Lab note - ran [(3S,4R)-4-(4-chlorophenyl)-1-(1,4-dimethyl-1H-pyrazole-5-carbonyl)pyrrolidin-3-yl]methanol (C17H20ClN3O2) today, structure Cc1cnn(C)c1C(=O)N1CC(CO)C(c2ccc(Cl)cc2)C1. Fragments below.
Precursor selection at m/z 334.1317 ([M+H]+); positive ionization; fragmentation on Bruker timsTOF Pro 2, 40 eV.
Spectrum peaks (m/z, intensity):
5–30 %: [129.070; 141.070]
> 30 %: [123.056; 125.016; 130.078; 142.078; 151.031; 165.047]
Ion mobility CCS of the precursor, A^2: 185.4
